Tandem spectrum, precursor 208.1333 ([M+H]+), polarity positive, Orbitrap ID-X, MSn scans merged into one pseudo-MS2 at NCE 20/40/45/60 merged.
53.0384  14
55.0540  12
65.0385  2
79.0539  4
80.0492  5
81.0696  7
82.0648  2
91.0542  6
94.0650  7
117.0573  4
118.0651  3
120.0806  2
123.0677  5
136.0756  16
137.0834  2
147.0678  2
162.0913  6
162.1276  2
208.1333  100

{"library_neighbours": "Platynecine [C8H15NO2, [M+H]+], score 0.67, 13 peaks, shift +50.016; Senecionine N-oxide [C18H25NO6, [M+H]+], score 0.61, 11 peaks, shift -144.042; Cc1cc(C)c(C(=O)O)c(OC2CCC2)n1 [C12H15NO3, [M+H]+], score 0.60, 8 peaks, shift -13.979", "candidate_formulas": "C12H17NO2 (+0.5 ppm), C5H17N7S (-2.9 ppm), C7H18ClN5 (+4.6 ppm)", "formula": "C12H17NO2", "precursor_ion": "C12H18NO2+", "class": "Pyridines and derivatives / Hydropyridines", "smiles": "Cc1cc(C2CCCCC2)n(O)c(=O)c1", "name": "Ciclopirox"}
